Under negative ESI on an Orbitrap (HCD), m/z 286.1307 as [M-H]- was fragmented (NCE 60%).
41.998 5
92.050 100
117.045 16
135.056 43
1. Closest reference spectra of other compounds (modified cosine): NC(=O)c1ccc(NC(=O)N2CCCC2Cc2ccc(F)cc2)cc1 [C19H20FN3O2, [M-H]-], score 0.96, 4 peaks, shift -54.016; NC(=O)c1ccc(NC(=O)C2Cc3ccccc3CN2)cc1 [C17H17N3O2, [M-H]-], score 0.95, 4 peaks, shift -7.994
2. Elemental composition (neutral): C14H17N5O2
3. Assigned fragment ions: 135.056 C7H7N2O-; 117.045 C7H5N2-; 92.050 C6H6N-; 41.998 CNO-
4. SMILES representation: Cc1cc(CNC(=O)Nc2ccc(C(N)=O)cc2)n(C)n1
